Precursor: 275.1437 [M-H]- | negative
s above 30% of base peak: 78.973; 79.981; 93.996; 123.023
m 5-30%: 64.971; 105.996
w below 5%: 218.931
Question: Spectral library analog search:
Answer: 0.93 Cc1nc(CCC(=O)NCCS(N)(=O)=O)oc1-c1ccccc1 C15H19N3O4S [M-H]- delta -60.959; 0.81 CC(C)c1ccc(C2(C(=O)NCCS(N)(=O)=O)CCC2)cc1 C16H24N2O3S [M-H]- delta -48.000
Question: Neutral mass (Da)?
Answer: 276.1508
Question: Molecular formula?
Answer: C12H24N2O3S
Question: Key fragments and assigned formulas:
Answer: 123.023 C2H7N2O2S-, 93.996 CH4NO2S-, 79.981 H2NO2S-
Question: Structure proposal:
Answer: CC(CC(=O)NCCS(N)(=O)=O)C1CCCCC1
Question: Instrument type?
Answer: Bruker timsTOF Pro 2
Question: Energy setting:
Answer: 40 eV
Question: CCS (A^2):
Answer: 176.6
